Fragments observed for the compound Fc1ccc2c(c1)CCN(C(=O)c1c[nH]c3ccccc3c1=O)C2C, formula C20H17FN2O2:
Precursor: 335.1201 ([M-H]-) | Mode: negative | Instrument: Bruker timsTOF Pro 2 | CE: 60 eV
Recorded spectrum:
peakList <- data.frame(mz = c(144.045, 143.037, 115.042, 169.040, 187.051, 114.034, 301.078),
  intensity = c(1000, 710, 566, 109, 94, 24, 23),
  label = c("C9H6NO-", "C9H5NO-", "C8H5N-", "C10H5N2O-", "C10H7N2O2-", "C8H4N-", "C19H10FN2O-"))
